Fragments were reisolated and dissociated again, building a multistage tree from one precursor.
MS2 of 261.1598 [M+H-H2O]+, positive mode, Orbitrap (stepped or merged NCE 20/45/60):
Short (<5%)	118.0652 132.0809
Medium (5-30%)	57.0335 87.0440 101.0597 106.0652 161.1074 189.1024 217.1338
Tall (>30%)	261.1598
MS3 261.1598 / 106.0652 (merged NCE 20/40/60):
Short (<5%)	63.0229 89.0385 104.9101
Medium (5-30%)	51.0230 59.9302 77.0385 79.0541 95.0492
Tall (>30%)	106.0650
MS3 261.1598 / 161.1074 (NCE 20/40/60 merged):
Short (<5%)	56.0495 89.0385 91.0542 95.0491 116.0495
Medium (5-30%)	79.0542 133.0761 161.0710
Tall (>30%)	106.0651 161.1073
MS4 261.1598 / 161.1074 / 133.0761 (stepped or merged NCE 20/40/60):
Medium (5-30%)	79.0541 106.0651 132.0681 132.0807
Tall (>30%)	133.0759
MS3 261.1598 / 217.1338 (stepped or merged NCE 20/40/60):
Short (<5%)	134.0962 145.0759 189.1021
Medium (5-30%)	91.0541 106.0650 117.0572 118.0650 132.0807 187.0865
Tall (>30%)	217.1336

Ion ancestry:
C15H21N2O2+, minus C8H13NO2 gives C7H8N+
C15H21N2O2+, minus C5H8O2 gives C10H13N2+, minus C2H4 gives C8H9N2+
C15H21N2O2+, minus C2H4O gives C13H17N2O+
What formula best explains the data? C15H22N2O3
Top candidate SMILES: CCNCc1ccccc1NC(=O)C1OCCOC1C
